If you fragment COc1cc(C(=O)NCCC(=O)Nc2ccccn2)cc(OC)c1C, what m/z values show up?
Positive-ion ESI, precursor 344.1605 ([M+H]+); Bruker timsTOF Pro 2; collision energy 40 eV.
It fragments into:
BEGIN PEAKS
179.0708	100% = C10H11O3+
151.0761	17% = C9H11O2+
149.0715	14% = C8H9N2O+
95.0608	13% = C5H7N2+
131.0608	13% = C8H7N2+
123.0808	10% = C8H11O+
91.0545	9% = C7H7+
136.0522	5%
78.0340	3% = C5H4N+
93.0699	2% = C7H9+
END PEAKS
Ion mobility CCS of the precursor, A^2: 188.9
